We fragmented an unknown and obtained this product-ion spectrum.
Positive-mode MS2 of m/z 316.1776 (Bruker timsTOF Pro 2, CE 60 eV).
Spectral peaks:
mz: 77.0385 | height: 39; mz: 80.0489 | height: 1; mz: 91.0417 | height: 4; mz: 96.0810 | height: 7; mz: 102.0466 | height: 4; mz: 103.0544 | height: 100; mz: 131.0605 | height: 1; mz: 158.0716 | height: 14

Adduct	[M+H]+
Formula	C16H21N5O2
Groups	amide; alcohol; tertiary amine; benzene ring; piperidine
Smiles	NC(=O)CC1(O)CCCN(Cc2cnn(-c3ccccc3)n2)C1
Name	2-{3-hydroxy-1-[(2-phenyl-2H-1,2,3-triazol-4-yl)methyl]piperidin-3-yl}acetamide
